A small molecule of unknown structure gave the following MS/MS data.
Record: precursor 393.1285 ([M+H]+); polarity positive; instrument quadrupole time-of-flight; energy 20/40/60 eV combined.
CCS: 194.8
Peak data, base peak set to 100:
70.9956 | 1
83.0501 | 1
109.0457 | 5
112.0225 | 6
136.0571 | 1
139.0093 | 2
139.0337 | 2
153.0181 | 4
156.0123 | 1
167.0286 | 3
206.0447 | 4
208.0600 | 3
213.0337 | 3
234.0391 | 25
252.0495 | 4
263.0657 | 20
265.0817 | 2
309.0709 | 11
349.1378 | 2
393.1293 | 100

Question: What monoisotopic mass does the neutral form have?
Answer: 392.1206
Question: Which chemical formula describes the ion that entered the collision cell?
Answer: C19H22FN2O4S+
Question: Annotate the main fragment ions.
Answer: 309.0709 C14H14FN2O3S+, 263.0657 C13H12FN2OS+, 234.0391 C12H9FNOS+
Question: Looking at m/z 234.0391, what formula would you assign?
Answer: C12H9FNOS+
Question: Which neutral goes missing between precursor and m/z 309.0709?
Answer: C5H8O
Question: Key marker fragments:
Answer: 109.0457 = fluorobenzyl
Question: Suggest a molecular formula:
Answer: C19H21FN2O4S
Question: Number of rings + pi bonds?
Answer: 10
Question: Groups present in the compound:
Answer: carboxylic acid, amide, benzene ring, thiazole, aryl fluoride
Question: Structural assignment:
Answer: Cc1nc(Cc2ccc(F)cc2)sc1C(=O)N(CC(=O)O)C1CCOCC1
